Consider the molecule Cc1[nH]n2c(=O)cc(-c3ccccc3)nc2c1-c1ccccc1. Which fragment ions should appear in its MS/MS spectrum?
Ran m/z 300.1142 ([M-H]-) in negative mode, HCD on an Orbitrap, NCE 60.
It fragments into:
strong (>30%): 300.1150 [C19H14N3O-]
medium (5-30%): 273.1040 155.0616 284.0837 [C18H10N3O-] 142.0662 257.0855 198.0675 170.0613 130.0662 259.0880
weak (<5%): 117.0346 101.0396 244.1135 171.0564 41.9983 [CNO-] 272.1095 242.0984
